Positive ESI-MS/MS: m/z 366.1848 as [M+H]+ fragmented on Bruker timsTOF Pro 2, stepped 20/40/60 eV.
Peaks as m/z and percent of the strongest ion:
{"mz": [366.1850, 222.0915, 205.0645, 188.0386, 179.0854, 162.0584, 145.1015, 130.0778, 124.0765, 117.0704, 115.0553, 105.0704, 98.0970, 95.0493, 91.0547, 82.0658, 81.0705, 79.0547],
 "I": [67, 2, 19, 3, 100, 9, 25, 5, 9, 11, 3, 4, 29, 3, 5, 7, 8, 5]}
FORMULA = C18H27N3O3S
SMILES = NS(=O)(=O)CC1CCN(C(=O)NCC2CCCc3ccccc32)CC1
